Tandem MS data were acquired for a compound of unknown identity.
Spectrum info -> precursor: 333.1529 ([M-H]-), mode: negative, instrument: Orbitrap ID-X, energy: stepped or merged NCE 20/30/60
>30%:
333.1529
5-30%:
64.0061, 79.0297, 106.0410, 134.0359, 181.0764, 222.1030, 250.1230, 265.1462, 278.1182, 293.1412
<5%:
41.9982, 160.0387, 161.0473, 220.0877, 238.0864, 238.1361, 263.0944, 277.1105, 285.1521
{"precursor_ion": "C17H19F2N4O-", "fragments": "293.1412 C17H17N4O-, 278.1182 C16H14N4O-, 277.1105 C16H13N4O-, 265.1462 C16H17N4-, 134.0359 C6H4N3O-, 106.0410 C5H4N3-, 79.0297 C4H3N2-, 41.9982 CNO-", "formula": "C17H20F2N4O", "groups": "urea; benzene ring; pyrazole", "smiles": "Cn1ncc(NC(=O)N2CC(C)(C)C2c2ccccc2)c1C(F)F"}
